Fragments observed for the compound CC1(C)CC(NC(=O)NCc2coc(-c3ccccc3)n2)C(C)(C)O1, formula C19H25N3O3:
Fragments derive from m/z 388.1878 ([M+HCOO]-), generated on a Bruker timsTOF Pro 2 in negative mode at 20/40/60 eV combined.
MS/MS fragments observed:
| m/z | rel. int. | ion |
|---|---|---|
| 342.1822 | 100 | C19H24N3O3- |
| 173.0722 | 72 | C10H9N2O- |
| 388.1880 | 56 |  |
| 171.0550 | 7 | C10H7N2O- |
| 144.0473 | 6 | C9H6NO- |
| 199.0502 | 5 | C11H7N2O2- |
Collision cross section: 205.5
